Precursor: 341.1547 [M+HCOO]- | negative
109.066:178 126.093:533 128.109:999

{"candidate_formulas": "C15H24N2O2S (+2.2 ppm), C14H26ClFO3 (+3.5 ppm), C14H29ClO2S (-4.0 ppm), C13H26FO4P (+4.1 ppm), C17H22F2O2 (-7.7 ppm); 22 CHNOPSFCl formulas within 10 ppm", "formula": "C15H24N2O2S", "groups": "alcohol; urea; thiophene", "smiles": "CC(CNC(=O)NC1CCCCC1CO)c1ccsc1", "instrument": "Bruker timsTOF Pro 2", "collision_energy": "40 eV", "ccs": "185.5"}
